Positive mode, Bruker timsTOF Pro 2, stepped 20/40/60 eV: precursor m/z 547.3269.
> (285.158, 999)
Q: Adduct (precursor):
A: [2M+Na]+
Q: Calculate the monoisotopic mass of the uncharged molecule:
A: 262.1681
Q: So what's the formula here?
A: C15H22N2O2
Q: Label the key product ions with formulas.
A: 285.158 C15H22N2NaO2+
Q: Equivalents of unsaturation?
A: 6
